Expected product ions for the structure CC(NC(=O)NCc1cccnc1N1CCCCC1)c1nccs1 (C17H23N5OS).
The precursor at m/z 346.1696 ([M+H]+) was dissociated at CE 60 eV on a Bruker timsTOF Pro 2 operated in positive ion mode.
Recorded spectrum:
strong (>30%): 92.050 147.092
medium (5-30%): 107.062 112.022 119.061 121.077 131.062 132.068 133.076 163.124 175.123
weak (<5%): 161.108
Collision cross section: 179.4
